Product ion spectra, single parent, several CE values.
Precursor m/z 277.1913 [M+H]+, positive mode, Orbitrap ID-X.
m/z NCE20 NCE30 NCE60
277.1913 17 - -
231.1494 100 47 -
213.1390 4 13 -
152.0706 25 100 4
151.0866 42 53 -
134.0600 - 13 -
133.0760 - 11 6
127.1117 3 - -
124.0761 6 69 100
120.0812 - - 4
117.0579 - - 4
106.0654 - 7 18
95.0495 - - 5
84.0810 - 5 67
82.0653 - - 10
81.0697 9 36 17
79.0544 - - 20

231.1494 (C14H19N2O+) rules the low-energy spectrum, and 124.0761 (C7H10NO+) rules the high-energy one.
FRAGMENTS: 231.1494 C14H19N2O+, 213.1390 C14H17N2+, 152.0706 C8H10NO2+, 151.0866 C8H11N2O+, 134.0600 C8H8NO+, 133.0760 C8H9N2+, 124.0761 C7H10NO+, 106.0654 C7H8N+
FORMULA: C16H24N2O2
SMILES: CCOC1CCCCC1NC(=O)c1ncc(C)cc1C
